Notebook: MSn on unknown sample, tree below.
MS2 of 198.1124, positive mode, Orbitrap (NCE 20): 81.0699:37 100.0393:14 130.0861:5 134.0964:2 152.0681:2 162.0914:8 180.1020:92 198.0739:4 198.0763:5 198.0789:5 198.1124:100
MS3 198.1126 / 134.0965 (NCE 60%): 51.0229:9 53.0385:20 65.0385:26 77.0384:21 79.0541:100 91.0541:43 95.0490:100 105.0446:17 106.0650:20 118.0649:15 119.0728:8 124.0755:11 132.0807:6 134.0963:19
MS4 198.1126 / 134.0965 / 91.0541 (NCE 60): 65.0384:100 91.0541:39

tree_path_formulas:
C10H16NO3+, minus CH4O3 gives C9H12N+, minus C2H5N gives C7H7+
1. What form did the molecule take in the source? [M+H]+
2. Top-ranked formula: C10H15NO3
3. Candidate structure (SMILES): CC(C)(C)c1cnc(CCC(=O)O)o1
